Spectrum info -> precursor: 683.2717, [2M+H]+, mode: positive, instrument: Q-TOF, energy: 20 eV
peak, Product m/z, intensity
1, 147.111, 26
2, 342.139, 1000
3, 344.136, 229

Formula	C17H19N5OS
Fragments	342.139 C17H20N5OS+
